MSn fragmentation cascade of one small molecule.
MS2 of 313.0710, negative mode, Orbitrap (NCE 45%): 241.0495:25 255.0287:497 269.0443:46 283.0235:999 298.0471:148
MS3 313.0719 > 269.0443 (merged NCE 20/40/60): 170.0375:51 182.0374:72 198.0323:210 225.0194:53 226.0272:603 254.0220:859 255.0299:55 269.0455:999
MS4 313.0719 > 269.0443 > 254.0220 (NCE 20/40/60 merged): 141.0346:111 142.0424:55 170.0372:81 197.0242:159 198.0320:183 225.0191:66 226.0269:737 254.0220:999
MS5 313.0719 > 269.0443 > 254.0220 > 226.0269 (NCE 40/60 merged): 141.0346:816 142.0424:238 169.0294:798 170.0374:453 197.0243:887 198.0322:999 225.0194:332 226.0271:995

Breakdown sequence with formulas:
C17H13O6- -(C2H4O)-> C15H9O5- -(CH3)-> C14H6O5- -(CO)-> C13H6O4-
Which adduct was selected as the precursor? [M-H]-. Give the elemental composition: C17H14O6. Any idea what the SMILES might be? COc1ccc(-c2oc3cc(O)cc(O)c3c(=O)c2OC)cc1. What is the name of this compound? Ermanin.
